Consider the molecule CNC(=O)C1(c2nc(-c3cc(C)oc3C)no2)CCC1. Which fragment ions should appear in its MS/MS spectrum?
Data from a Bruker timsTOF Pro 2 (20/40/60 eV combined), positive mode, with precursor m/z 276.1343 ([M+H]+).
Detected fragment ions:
> 30 %: m/z 112.0759 [C6H10NO+]
5–30 %: m/z 140.0716	163.0486 [C8H7N2O2+]
≤ 5 %: m/z 79.0547 [C6H7+]	93.0554	123.1157	152.0795 [C7H10N3O+]	203.0912
Collision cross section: 170.2
